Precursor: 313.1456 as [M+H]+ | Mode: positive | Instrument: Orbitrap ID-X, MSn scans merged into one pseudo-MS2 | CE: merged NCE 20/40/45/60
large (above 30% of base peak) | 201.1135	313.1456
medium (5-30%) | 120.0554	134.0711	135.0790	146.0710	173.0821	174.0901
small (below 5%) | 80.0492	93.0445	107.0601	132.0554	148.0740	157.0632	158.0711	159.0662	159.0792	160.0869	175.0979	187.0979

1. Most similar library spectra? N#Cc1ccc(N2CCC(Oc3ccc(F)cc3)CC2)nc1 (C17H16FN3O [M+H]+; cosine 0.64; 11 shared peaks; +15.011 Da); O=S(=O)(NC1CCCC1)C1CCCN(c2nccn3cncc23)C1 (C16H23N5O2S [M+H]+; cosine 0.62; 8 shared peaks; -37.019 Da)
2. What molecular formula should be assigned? C17H17FN4O
3. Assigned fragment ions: 201.1135 C11H13N4+, 174.0901 C9H10N4+, 173.0821 C9H9N4+
4. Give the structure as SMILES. c1c(C2CC2)nn2ccnc(NCCOc3ccc(F)cc3)c12
